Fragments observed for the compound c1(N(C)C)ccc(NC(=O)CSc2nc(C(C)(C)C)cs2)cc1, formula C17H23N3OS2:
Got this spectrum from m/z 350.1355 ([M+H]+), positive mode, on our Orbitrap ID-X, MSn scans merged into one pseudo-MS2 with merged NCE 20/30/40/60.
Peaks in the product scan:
HIGH: 102.967 149.107 [C9H13N2+] 177.102 [C10H13N2O+] 186.041 [C8H12NS2+] 214.036 [C9H12NOS2+] 350.135 [C17H24N3OS2+]
MID: 44.979 [CHS+] 58.995 [C2H3S+] 122.096 [C8H12N+] 133.076 [C8H9N2+] 134.084 [C8H10N2+] 162.079 [C9H10N2O+]
